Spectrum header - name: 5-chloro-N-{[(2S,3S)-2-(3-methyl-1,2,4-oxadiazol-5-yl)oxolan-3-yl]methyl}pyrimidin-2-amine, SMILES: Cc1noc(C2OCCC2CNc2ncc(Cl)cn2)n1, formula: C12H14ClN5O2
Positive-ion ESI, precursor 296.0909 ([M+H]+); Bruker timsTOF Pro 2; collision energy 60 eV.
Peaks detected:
> 30 %	112.990 115.006 142.017
5–30 %	83.049 85.979 87.995 107.048
≤ 5 %	69.045 79.029
